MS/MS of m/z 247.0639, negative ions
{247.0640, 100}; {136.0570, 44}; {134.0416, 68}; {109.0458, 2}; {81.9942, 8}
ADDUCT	[M-H]-
FORMULA	C11H9FN4O2
PRECURSOR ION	C11H8FN4O2-
FRAGMENTS	136.0570 C8H7FN-; 134.0416 C8H5FN-
SMILES	O=C(c1nc(=O)[nH][nH]1)N1CCc2ccc(F)cc21
INSTRUMENT	Bruker timsTOF Pro 2
COLLISION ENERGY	stepped 20/40/60 eV
CCS	154.5
